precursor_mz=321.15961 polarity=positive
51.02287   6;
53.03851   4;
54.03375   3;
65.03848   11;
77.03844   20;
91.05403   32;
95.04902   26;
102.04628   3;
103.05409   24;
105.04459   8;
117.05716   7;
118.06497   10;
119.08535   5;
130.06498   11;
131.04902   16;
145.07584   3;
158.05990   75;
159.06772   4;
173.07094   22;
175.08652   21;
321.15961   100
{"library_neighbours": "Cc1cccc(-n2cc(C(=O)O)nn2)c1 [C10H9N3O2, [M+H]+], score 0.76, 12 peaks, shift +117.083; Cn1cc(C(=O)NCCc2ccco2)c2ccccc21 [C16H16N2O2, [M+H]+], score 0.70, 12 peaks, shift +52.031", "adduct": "[M+H]+", "neutral_mass": "320.1525", "formula": "C20H20N2O2", "fragments": "175.08652 C10H11N2O+; 173.07094 C10H9N2O+; 158.05990 C10H8NO+; 103.05409 C8H7+; 91.05403 C7H7+", "diagnostic_ions": "91.05403 = benzyl/tropylium; 77.03844 = phenyl", "smiles": "CCC(C(=O)NCc1ccc(-c2ccoc2)nc1)c1ccccc1", "instrument": "Orbitrap ID-X, MSn scans merged into one pseudo-MS2", "collision_energy": "stepped or merged NCE 20/40/45/60"}
